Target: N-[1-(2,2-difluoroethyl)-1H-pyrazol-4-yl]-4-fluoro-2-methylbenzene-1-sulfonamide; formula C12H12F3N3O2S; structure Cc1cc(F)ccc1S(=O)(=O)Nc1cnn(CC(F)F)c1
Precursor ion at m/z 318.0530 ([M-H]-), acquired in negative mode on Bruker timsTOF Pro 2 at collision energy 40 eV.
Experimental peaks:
s (> 30 %)	109.046 / 173.008
m (5–30 %)	253.033
w (≤ 5 %)	154.997 / 318.054
